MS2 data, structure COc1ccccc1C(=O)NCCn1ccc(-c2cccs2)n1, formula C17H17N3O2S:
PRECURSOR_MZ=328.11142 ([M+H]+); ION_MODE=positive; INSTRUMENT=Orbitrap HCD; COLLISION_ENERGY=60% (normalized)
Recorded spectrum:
- big peaks [>30%]: 134.05966 [C8H8NO+],135.04365 [C8H7O2+],178.08604 [C10H12NO2+]
- mid-size peaks [5-30%]: 95.04874 [C6H7O+],107.04874 [C7H7O+],163.06244 [C9H9NO2+]
- small peaks [<5%]: 79.05383 [C6H7+],105.04434
